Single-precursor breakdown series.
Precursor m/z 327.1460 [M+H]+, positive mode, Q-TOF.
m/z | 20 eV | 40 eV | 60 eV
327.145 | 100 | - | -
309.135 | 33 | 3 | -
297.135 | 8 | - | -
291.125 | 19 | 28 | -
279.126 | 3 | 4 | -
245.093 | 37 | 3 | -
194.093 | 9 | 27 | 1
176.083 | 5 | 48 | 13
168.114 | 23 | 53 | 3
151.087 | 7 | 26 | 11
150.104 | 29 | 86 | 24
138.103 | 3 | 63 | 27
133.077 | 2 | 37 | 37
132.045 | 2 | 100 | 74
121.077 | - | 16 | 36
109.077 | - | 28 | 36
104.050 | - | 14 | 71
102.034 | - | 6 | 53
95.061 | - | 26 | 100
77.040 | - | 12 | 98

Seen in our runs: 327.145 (C17H19N4O3+) tops the low-energy scan, 95.061 (C5H7N2+) tops the high-energy scan.
State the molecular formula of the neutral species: C17H18N4O3. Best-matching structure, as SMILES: Cn1nccc1C1OCCC1NC(=O)Cc1noc2ccccc12. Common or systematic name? 2-(1,2-benzoxazol-3-yl)-N-[(2S,3S)-2-(1-methyl-1H-pyrazol-5-yl)oxolan-3-yl]acetamide.
